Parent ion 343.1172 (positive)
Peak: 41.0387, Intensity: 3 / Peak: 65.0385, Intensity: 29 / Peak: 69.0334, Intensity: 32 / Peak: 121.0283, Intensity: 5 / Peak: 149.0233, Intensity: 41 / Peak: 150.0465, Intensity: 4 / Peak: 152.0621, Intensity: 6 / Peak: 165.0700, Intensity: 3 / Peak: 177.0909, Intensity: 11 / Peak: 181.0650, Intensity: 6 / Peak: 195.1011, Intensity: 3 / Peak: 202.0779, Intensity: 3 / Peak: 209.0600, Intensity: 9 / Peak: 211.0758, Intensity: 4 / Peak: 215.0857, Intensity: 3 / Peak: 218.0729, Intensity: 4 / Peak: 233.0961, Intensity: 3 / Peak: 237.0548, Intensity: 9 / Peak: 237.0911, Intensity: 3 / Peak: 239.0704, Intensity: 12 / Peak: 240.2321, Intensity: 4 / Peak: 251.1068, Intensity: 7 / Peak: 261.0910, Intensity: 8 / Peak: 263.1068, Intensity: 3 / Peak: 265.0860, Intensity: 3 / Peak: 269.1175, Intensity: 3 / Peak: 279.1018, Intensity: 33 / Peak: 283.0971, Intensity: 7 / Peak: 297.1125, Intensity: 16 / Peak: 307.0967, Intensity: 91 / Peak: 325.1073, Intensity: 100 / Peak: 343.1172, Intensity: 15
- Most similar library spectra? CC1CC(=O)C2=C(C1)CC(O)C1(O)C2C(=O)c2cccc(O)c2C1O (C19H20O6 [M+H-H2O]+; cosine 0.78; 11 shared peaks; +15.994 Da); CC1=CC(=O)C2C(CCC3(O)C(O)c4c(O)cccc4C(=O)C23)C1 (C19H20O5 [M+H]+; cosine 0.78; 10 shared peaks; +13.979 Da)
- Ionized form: [M+H-H2O]+
- What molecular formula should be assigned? C19H20O7
- Interpreted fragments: 325.1073 C19H17O5+; 307.0967 C19H15O4+; 149.0233 C8H5O3+
- DBE: 10
- Chemical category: Tetralins
- Annotation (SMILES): CC1CC(=O)C2C(O)(C1)CC(O)C13OC21C(=O)c1cccc(O)c1C3O
- Which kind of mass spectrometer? Orbitrap ID-X, MSn scans merged into one pseudo-MS2
- Which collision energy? merged NCE 15/20/40/60
